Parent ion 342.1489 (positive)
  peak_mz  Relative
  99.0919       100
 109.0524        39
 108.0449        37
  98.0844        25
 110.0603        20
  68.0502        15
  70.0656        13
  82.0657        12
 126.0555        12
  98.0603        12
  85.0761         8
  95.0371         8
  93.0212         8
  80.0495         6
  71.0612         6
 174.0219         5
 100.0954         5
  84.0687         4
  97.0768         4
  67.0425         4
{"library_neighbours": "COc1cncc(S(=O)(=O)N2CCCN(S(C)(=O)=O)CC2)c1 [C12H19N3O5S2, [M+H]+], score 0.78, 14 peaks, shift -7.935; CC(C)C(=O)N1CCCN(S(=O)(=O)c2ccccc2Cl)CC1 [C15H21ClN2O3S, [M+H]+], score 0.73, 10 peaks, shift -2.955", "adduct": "[M+H]+", "candidate_formulas": "C15H21ClFN5O (-0.7 ppm), C15H23N3O4S (+2.0 ppm), C16H16FN7O (+4.7 ppm); 54 CHNOPSFCl formulas within 10 ppm", "formula": "C15H23N3O4S", "fragments": "109.0524 C6H7NO+; 108.0449 C6H6NO+; 99.0919 C5H11N2+", "smiles": "COc1cncc(S(=O)(=O)N2CCCN(C(=O)C(C)C)CC2)c1", "name": "1-{4-[(5-methoxypyridin-3-yl)sulfonyl]-1,4-diazepan-1-yl}-2-methylpropan-1-one", "instrument": "Bruker timsTOF Pro 2", "collision_energy": "60 eV", "ccs": "174.4"}
